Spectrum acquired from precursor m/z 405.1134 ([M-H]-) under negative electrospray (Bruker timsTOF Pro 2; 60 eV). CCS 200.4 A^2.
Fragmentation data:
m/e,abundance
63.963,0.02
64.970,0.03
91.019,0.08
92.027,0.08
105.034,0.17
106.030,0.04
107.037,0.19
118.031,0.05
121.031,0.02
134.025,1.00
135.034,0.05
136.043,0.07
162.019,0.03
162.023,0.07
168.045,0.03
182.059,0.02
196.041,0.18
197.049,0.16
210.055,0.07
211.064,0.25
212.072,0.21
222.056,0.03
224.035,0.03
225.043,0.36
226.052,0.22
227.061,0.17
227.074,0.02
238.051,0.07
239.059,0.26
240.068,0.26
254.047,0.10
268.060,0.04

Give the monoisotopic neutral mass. 406.1199
Formula, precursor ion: C19H21N2O6S-
Main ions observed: 240.068 C14H10NO3-, 226.052 C13H8NO3-, 212.072 C13H10NO2-, 134.025 C7H4NO2-, 105.034 C7H5O-
Determine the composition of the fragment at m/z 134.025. C7H4NO2-
Loss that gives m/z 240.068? C5H11NO3S
So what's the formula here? C19H22N2O6S
IHD? 10
Functional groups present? amide; methoxy; sulfonamide; benzene ring
Give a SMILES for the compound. CCN(CC)S(=O)(=O)c1cc(C(=O)Nc2ccc3c(c2)OCO3)ccc1OC
